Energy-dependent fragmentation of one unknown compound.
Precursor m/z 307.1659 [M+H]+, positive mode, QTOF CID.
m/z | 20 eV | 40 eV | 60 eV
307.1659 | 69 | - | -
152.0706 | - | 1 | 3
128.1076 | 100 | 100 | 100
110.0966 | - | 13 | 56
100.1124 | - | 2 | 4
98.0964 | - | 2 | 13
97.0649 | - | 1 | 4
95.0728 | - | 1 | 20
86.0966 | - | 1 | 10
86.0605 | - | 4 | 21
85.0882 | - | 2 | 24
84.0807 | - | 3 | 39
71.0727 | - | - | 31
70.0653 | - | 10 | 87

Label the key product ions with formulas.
128.1076 C7H14NO+, 110.0966 C7H12N+, 98.0964 C6H12N+, 95.0728 C6H9N+, 86.0605 C4H8NO+, 85.0882 C5H11N+, 84.0807 C5H10N+, 71.0727 C4H9N+
Which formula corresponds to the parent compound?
C16H22N2O4
Connectivity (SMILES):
CC1CN(CC(=O)Nc2ccc3c(c2)OCCO3)CC(C)O1
